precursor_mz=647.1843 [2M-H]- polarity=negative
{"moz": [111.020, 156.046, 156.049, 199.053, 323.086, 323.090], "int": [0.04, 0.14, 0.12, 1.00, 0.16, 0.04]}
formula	C15H17FN2O3S
smiles	Cc1sc(=O)n(CCC(=O)NCc2ccc(O)c(F)c2)c1C
name	3-(4,5-dimethyl-2-oxo-2,3-dihydro-1,3-thiazol-3-yl)-N-[(3-fluoro-4-hydroxyphenyl)methyl]propanamide
instrument	Bruker timsTOF Pro 2
collision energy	40 eV
ccs	239.3
